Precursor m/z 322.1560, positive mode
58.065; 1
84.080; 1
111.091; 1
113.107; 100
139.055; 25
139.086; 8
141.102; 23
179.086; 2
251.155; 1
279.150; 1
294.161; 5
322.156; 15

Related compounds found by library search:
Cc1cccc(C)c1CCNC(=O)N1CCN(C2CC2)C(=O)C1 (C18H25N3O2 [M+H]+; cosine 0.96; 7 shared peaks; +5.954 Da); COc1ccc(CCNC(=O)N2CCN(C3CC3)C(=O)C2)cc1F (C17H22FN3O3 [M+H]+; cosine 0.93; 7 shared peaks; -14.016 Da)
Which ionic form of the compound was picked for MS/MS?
[M+H]+
Exact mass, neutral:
321.1489
Which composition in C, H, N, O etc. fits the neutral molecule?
C16H20FN3O3
What's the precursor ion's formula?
C16H21FN3O3+
Compound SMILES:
COc1cc(F)cc(CNC(=O)N2CCN(C3CC3)C(=O)C2)c1
What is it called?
4-cyclopropyl-N-[(3-fluoro-5-methoxyphenyl)methyl]-3-oxopiperazine-1-carboxamide
MS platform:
Orbitrap ID-X
Collision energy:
15% (normalized)
